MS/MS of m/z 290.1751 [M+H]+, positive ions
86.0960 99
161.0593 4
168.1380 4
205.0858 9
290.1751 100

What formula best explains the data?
C17H23NO3
Fragmentation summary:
205.0858 C12H13O3+; 168.1380 C10H18NO+; 161.0593 C10H9O2+; 86.0960 C5H12N+
Assigned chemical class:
Organoheterocyclic compounds > Benzodioxoles
Biosynthetic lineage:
Alkaloids > Lysine alkaloids
State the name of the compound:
Tetrahydropiperine
In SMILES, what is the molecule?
O=C(CCCCc1ccc2c(c1)OCO2)N1CCCCC1
Producer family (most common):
Piperaceae
Instrument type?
Orbitrap ID-X
CE:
NCE 20%
